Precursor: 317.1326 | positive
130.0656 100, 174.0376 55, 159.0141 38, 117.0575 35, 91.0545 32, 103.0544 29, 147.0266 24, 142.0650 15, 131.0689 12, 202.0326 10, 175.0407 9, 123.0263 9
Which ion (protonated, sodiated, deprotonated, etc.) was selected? [M+H]+. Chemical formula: C17H20N2O2S. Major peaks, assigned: 202.0326 C11H8NOS+; 174.0376 C10H8NS+; 159.0141 C9H5NS+; 91.0545 C7H7+. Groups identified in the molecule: amide, methoxy, benzene ring, thiazole. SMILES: c1(C(=O)N(CCOC)C2CC2)csc(-c2ccc(C)cc2)n1. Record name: N-cyclopropyl-N-(2-methoxyethyl)-2-(4-methylphenyl)-1,3-thiazole-4-carboxamide. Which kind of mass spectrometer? Bruker timsTOF Pro 2. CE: 60 eV. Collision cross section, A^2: 175.5.
